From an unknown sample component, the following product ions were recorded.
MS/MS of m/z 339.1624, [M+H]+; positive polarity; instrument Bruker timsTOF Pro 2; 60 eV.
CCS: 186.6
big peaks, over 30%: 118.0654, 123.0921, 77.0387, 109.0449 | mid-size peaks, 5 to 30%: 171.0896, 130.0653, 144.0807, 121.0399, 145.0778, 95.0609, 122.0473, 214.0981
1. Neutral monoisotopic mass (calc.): 338.1543
2. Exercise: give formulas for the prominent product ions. 214.0981 C12H12N3O+; 123.0921 C7H11N2+; 122.0473 C6H6N2O+; 121.0399 C6H5N2O+; 118.0654 C8H8N+; 109.0449 C7H6F+; 95.0609 C5H7N2+; 77.0387 C6H5+
3. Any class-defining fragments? 109.0449 = fluorobenzyl, 77.0387 = phenyl
4. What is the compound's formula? C19H19FN4O
5. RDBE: 12
6. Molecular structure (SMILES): Cc1nn(-c2ccccc2)c(C)c1NC(=O)NCc1ccc(F)cc1
